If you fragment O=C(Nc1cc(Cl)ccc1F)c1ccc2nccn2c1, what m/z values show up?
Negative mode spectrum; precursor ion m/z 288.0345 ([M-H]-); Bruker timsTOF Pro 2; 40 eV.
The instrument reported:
Strong (above 30% of base peak):
268.029 [C14H7ClN3O-],151.991 [C7H3ClNO-]
Medium (5-30%):
242.013,241.017,232.052 [C14H6N3O-],204.057 [C13H6N3-],175.991,158.035 [C8H4N3O-],142.041 [C8H4N3-],117.046 [C7H5N2-]
Weak (below 5%):
115.030 [C7H3N2-],91.030
CCS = 162.1
